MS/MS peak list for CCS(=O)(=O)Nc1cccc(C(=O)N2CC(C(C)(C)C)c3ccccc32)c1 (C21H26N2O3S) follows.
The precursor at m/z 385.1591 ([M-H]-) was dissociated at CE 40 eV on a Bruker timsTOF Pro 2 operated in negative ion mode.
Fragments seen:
peak_mz:
183.0361,234.0799,235.0871,237.1032,291.1497,292.1578,293.1652,327.0806,385.1583
rel. int.:
4,4,5,6,30,92,98,100,84
ion:
C8H9NO2S-,C15H10N2O-,C15H11N2O-,C15H13N2O-,C19H19N2O-,C19H20N2O-,C19H21N2O-,C17H15N2O3S-,C21H25N2O3S-
